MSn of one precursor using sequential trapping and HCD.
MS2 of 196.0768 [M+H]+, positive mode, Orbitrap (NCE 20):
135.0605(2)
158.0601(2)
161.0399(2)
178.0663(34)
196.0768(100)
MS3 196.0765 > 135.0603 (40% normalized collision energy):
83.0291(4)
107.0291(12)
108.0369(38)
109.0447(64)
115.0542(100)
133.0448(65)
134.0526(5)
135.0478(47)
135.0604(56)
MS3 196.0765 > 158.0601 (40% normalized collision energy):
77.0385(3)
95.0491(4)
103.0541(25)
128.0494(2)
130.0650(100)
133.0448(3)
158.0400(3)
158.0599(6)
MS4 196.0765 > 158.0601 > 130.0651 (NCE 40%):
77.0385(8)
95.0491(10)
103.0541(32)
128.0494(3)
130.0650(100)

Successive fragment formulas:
C10H11FNO2+ -(CH3NO2)-> C9H8F+
C10H11FNO2+ -(FH3O)-> C10H8NO+ -(CO)-> C9H8N+
FORMULA	C10H10FNO2
SMILES	c12c(C(=O)O)ccc(F)c1CCNC2
